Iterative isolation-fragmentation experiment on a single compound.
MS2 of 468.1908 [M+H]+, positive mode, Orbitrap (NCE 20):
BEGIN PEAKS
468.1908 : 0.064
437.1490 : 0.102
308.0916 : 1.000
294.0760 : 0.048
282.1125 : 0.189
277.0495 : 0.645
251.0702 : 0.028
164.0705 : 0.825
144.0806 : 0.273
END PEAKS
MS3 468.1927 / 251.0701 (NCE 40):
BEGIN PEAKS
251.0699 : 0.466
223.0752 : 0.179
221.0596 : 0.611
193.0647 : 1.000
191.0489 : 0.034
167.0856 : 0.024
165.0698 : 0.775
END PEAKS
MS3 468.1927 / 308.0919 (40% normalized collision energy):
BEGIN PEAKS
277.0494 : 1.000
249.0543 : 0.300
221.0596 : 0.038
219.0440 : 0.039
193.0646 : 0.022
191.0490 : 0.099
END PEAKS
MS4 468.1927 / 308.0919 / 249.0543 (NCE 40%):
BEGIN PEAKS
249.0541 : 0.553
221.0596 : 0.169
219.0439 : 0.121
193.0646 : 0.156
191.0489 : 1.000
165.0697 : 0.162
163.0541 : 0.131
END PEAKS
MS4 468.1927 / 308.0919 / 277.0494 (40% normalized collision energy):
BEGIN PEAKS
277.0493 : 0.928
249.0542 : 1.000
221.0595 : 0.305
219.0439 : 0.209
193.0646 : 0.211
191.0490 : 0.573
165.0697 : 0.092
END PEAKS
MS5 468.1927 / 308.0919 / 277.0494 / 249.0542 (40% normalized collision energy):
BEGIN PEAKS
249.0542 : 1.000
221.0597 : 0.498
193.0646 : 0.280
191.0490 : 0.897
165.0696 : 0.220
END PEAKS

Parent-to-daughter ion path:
C28H26N3O4+, minus C12H15N3O gives C16H11O3+
C28H26N3O4+, minus C10H12N2 gives C18H14NO4+, minus C2H5NO gives C16H9O3+
C28H26N3O4+, minus C10H12N2 gives C18H14NO4+, minus CH5N gives C17H9O4+, minus CO gives C16H9O3+
FORMULA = C28H25N3O4
SMILES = CN1C(=O)c2ccccc2C(C(=O)NCCc2c[nH]c3ccccc23)C1c1ccc2c(c1)OCO2
